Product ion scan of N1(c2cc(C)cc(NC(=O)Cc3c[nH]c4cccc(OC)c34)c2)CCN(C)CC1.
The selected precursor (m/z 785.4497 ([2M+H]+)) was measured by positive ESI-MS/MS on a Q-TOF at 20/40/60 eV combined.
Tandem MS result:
strong (>30%): 393.2290 [C23H29N4O2+]
medium (5-30%): 160.0766 [C10H10NO+] 206.1661 [C12H20N3+]
weak (<5%): 785.4535
